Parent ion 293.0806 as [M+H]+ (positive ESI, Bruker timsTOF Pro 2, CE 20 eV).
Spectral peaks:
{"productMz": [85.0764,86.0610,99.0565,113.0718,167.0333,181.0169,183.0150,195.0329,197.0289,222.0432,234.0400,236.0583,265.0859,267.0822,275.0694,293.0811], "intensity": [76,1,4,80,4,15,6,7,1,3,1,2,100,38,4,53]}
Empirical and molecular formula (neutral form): C13H13ClN4O2. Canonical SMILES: O=C1CN(Cc2nc3ccc(Cl)cc3c(=O)[nH]2)CCN1.
